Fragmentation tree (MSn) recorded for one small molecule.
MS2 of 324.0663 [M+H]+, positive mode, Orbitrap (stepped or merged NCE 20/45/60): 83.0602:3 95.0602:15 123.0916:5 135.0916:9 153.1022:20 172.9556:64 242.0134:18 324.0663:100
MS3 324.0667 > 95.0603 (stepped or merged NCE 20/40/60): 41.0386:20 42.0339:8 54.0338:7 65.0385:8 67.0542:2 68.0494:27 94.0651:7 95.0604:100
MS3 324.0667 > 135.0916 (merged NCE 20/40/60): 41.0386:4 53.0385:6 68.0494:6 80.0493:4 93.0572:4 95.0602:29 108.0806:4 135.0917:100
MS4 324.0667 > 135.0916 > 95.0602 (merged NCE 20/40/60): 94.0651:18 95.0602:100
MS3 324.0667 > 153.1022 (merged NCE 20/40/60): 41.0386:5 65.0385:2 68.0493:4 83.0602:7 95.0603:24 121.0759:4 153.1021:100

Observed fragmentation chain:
C15H16Cl2N3O+ -(C10H9Cl2NO)-> C5H7N2+
C15H16Cl2N3O+ -(C7H5Cl2NO)-> C8H11N2+ -(C3H4)-> C5H7N2+
FORMULA: C15H15Cl2N3O
SMILES: Cc1cnn(CC2CN(C(=O)c3cc(Cl)cc(Cl)c3)C2)c1
NAME: 1-{[1-(3,5-dichlorobenzoyl)azetidin-3-yl]methyl}-4-methyl-1H-pyrazole
